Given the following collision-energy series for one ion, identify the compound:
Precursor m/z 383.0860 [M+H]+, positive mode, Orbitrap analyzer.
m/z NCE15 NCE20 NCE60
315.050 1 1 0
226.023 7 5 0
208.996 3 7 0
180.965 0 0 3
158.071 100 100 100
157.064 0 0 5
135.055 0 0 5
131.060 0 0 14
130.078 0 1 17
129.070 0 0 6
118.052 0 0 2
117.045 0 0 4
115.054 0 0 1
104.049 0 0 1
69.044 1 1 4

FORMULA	C19H19BrN4
SMILES	Brc1cccc(C2(CNC(c3cccnc3)c3ncc[nH]3)CC2)c1
